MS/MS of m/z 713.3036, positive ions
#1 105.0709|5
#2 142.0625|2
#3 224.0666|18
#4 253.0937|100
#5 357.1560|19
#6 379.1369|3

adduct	[2M+H]+
formula	C18H20N4O4
precursor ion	C36H41N8O8+
smiles	C1(=O)CC(C(=O)Nc2ccn(CC(=O)O)n2)CN1C(C)c1ccccc1
instrument	Bruker timsTOF Pro 2
collision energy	40 eV
ccs	249.4
